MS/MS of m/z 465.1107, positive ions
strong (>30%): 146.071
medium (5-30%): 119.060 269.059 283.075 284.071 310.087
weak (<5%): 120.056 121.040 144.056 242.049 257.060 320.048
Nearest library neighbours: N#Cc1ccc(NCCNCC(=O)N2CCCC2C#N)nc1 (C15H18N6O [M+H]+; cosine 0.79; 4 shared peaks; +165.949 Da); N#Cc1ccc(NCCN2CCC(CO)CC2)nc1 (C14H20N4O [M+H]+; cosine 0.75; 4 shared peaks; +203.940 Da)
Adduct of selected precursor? [M+H]+
Neutral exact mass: 464.1031
Which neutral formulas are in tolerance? C18H21N6O5PS (+0.5 ppm), C22H18Cl2N8 (+0.6 ppm), C25H21FN2O2S2 (+1.2 ppm), C18H18F2N8OS2 (+4.6 ppm); 203 CHNOPSFCl formulas within 5 ppm
Give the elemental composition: C22H18Cl2N8
Top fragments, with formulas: 269.059 C14H10ClN4+; 146.071 C8H8N3+; 120.056 C6H6N3+; 119.060 C7H7N2+
Annotated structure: Cc1cnc(-c2cnc(NCCNc3ccc(C#N)cn3)nc2-c2ccc(Cl)cc2Cl)[nH]1
Instrument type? Orbitrap ID-X
Which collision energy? 60% (normalized)
